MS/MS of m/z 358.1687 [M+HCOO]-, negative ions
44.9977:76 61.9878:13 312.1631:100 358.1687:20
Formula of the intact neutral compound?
C16H27NO3S
What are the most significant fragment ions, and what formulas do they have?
312.1631 C16H26NO3S-
Give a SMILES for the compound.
O=C(NC1CCS(=O)(=O)CC1)C1CCC2CCCCC2C1
MS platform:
Orbitrap ID-X
Energy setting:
NCE 15%
